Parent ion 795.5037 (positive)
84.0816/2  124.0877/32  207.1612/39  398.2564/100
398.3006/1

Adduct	[2M+H]+
Neutral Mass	397.2478
Formula	C22H31N5O2
Groups	methoxy, urea, benzene ring, piperidine
Smiles	COc1ccc(C)cc1CCNC(=O)N1CCCCC1c1nnc2n1CCCC2
Instrument	Bruker timsTOF Pro 2
Collision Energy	stepped 20/40/60 eV
Ccs	278.6
